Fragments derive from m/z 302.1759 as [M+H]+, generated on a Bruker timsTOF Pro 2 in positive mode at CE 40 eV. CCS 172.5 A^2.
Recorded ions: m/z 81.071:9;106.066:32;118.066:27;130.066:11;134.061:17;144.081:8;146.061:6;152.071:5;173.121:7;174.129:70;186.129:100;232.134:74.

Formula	C18H23NO3
Smiles	O=C(COC1CCOC1)N1CC2(CCCC2)c2ccccc21
Name	1-{1',2'-dihydrospiro[cyclopentane-1,3'-indol]-1'-yl}-2-(oxolan-3-yloxy)ethan-1-one
